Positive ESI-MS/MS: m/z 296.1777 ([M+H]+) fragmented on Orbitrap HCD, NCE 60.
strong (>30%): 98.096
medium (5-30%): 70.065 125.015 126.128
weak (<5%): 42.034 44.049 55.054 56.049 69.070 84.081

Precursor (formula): C17H27ClNO+
Identify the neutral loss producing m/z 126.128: C9H11ClO
Informative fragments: 125.015 = chlorobenzyl, 84.081 = tetrahydropyridinium (piperidine type)
What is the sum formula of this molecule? C17H26ClNO
Index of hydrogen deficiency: 5
Is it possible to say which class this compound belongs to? Benzene and substituted derivatives / Halobenzenes
Known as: Pitolisant
What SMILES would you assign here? C1CCCCN1CCCOCCCc1ccc(Cl)cc1
